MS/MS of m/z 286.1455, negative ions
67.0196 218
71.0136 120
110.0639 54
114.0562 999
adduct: [M-H]-
formula: C17H21NO3
fragments: 114.0562 C5H8NO2-; 71.0136 C3H3O2-; 67.0196 C4H3O-
smiles: O=C(CC1CC(c2ccccc2)C1)NC1CC(C(=O)O)C1
instrument: Bruker timsTOF Pro 2
collision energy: 60 eV
ccs: 175.1
